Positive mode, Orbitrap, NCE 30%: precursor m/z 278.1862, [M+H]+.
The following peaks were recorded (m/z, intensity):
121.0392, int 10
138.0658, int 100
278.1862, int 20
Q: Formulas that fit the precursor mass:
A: C15H23N3O2 (-0.4 ppm), C10H24ClN7 (+2.7 ppm), C12H24FN3O3 (-4.5 ppm); 4 CHNOPSFCl formulas within 5 ppm
Q: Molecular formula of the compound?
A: C15H23N3O2
Q: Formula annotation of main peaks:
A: 138.0658 C6H8N3O+; 121.0392 C6H5N2O+
Q: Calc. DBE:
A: 6
Q: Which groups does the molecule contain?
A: amide; alcohol; long alkyl chain
Q: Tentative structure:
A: Cc1nnccc1C(=O)NC1(CO)CCCCCCC1
